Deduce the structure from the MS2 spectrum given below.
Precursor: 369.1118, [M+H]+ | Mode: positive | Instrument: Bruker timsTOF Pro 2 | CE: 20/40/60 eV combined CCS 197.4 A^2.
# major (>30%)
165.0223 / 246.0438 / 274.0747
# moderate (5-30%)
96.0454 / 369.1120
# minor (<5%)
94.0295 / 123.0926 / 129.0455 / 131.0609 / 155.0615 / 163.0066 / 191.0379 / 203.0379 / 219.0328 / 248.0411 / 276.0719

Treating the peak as [M+H]+ leaves a neutral of 369.1118 - 1.0073 = 368.1045 Da.
138 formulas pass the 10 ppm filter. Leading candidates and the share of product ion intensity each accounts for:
C14H14F2N6O4 +0.2 ppm, 100%
C16H20N2O6S +0.9 ppm, 100%
C19H17ClN4O2 +1.4 ppm, 100%
C18H17N4O3P +1.9 ppm, 100%
C17H16N6O2S -2.8 ppm, 100%
Coverage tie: C19H17ClN4O2 and C14H14F2N6O4. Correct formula C19H17ClN4O2, mass error +1.4 ppm, RDBE 13.
Peak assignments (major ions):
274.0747 C14H13ClN3O+, loss of C5H5NO
246.0438 C12H9ClN3O+, loss of C7H9NO
165.0223 C8H6ClN2+, loss of C11H12N2O2
123.0926 C7H11N2+, loss of C12H7ClN2O2
96.0454 C5H6NO+, loss of C14H12ClN3O
For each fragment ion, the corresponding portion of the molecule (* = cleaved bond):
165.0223 *CN(*)c1ccc(C#N)c(Cl)c1
123.0926 *N(CC)c1ccncc1
Taken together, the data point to c1(Cl)cc(N2CC(C(=O)N(CC)c3ccncc3)CC2=O)ccc1C#N (C19H17ClN4O2).
Note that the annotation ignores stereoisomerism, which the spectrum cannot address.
